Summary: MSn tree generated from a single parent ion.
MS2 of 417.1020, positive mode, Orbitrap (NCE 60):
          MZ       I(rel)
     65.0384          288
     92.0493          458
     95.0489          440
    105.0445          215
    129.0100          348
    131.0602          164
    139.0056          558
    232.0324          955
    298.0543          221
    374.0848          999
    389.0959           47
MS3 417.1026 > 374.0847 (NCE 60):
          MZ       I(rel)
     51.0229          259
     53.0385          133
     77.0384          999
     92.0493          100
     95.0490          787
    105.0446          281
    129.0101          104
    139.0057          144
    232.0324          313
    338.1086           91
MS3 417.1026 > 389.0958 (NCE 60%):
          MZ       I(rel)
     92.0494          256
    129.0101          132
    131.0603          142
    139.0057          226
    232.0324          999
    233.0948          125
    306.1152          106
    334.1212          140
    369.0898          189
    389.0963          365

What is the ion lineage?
C22H15ClFN6+ -(HN3)-> C22H14ClFN3+
C22H15ClFN6+ -(N2)-> C22H15ClFN4+
adduct	[M+H]+
formula	C22H14ClFN6
smiles	c1cccc(-n2nnnc2-c2cnn(-c3cccc(Cl)c3)c2-c2ccccc2F)c1
